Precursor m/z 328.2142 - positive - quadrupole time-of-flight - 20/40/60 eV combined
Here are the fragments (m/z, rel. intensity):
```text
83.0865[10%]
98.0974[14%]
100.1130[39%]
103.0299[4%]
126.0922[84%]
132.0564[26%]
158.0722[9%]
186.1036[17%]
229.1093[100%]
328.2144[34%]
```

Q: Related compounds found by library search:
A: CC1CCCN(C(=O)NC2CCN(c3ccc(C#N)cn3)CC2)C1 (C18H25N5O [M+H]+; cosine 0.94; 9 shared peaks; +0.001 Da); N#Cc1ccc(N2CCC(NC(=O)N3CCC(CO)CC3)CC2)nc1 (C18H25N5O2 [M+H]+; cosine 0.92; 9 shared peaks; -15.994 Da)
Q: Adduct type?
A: [M+H]+
Q: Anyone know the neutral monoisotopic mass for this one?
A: 327.2059
Q: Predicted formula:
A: C18H25N5O
Q: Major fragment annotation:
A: 229.1093 C12H13N4O+; 186.1036 C11H12N3+; 132.0564 C7H6N3+; 126.0922 C7H12NO+; 100.1130 C6H14N+
Q: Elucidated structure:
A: N#Cc1ccc(N2CCC(NC(=O)N3CCCCCC3)CC2)nc1
